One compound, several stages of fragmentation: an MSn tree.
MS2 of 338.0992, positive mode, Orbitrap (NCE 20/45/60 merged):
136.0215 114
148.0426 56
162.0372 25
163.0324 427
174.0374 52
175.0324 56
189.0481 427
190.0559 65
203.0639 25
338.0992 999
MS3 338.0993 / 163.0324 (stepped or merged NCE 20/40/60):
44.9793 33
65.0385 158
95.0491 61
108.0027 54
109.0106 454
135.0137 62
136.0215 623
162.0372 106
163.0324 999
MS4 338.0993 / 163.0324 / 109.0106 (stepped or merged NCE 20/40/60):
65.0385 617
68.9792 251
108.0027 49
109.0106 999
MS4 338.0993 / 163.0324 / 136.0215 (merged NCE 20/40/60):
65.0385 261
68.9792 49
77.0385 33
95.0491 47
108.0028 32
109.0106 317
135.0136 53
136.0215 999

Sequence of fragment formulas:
C15H20N3O2S2+, minus C7H13NO2S gives C8H7N2S+, minus C2H2N2 gives C6H5S+
C15H20N3O2S2+, minus C7H13NO2S gives C8H7N2S+, minus CHN gives C7H6NS+
{"adduct": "[M+H]+", "formula": "C15H19N3O2S2", "smiles": "CN(CC1CN(c2nc3ccccc3s2)C1)S(=O)(=O)C1CC1"}
